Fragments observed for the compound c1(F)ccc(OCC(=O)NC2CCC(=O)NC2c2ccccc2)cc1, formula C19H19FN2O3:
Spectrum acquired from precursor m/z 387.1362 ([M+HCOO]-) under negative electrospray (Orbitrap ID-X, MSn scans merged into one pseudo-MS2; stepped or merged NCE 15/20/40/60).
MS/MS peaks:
big peaks (>30%) | 110.041 111.025 168.046 341.131
mid-size peaks (5-30%) | 44.998 90.035 150.072 283.125
small peaks (<5%) | 50.003
